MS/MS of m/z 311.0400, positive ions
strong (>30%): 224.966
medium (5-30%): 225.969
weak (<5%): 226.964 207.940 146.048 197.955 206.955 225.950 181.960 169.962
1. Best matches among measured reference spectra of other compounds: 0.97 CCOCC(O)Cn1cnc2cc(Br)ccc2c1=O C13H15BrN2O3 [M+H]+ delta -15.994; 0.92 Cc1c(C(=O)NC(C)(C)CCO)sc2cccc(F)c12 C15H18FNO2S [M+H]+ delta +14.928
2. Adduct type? [M+H]+
3. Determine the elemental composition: C13H15BrN2O2
4. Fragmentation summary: 224.966 C8H6BrN2O+; 207.940 C8H3BrNO+; 146.048 C8H6N2O+
5. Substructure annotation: alcohol, benzene ring, pyrimidine, aryl bromide
6. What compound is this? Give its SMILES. CCC(C)(O)Cn1cnc2cc(Br)ccc2c1=O
7. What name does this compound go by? 7-bromo-3-(2-hydroxy-2-methylbutyl)-3,4-dihydroquinazolin-4-one
8. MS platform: Bruker timsTOF Pro 2
9. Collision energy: 40 eV
10. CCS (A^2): 161.2
